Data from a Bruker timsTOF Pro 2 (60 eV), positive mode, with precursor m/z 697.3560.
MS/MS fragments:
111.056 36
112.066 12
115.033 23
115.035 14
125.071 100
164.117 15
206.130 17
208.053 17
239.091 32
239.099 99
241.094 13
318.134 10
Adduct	[2M+H]+
Formula	C16H24N6OS
Fragments	125.071 C6H9N2O+, 115.033 C4H7N2S+, 111.056 C5H7N2O+
Smiles	CCc1nnc(CNC2CC(=O)N(C)C2c2c(C)nn(C)c2C)s1
